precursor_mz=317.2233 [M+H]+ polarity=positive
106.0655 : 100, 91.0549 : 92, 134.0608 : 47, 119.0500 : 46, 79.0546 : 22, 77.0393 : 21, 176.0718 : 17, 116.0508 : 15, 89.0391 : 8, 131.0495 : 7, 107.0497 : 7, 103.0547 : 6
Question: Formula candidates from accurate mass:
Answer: C19H28N2O2 (+3.0 ppm), C14H28F4N2O (+7.1 ppm), C16H32N2O2S (-7.7 ppm), C14H26F2N6 (-8.5 ppm); 13 CHNOPSFCl formulas within 10 ppm
Question: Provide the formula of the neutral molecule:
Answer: C19H28N2O2
Question: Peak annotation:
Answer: 134.0608 C8H8NO+; 119.0500 C8H7O+; 106.0655 C7H8N+; 91.0549 C7H7+; 79.0546 C6H7+
Question: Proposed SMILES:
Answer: CC(=O)NCc1cccc(C(=O)N(C(C)C)C2CC(C)(C)C2)c1
Question: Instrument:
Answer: Bruker timsTOF Pro 2
Question: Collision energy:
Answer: 60 eV
Question: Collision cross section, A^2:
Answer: 179.8
